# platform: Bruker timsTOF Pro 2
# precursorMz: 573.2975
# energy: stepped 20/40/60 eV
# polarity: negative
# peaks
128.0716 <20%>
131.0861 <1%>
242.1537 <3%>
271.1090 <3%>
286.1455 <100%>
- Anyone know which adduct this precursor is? [2M-H]-
- Formula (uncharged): C17H21NO3
- Calculated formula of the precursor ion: C34H41N2O6-
- Any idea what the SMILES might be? CC1(C(=O)O)CCN(C(=O)CCC=Cc2ccccc2)C1
- Library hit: 3-methyl-1-(5-phenylpent-4-enoyl)pyrrolidine-3-carboxylic acid
